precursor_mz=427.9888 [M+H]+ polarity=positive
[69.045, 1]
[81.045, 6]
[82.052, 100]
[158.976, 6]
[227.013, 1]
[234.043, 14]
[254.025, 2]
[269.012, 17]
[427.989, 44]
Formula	C18H13Cl4N3O
Precursor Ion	C18H14Cl4N3O+
Fragments	269.012 C11H9Cl2N3O+; 234.043 C11H9ClN3O+; 158.976 C7H5Cl2+; 82.052 C4H6N2+; 81.045 C4H5N2+
Smiles	Clc1ccc(CON=C(Cn2ccnc2)c2ccc(Cl)cc2Cl)c(Cl)c1
Name	oxiconazole
Instrument	Orbitrap ID-X
Collision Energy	NCE 20%
